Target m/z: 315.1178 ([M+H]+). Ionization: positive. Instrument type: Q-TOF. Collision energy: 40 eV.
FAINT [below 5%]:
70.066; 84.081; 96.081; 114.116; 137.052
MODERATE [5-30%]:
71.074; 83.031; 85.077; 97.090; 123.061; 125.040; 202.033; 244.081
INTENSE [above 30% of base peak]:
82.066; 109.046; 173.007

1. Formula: C14H19FN2O3S
2. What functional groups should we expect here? lactam, sulfonamide, benzene ring, aryl fluoride
3. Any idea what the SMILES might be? CCC1C(=O)NCCCN1S(=O)(=O)c1c(C)cccc1F
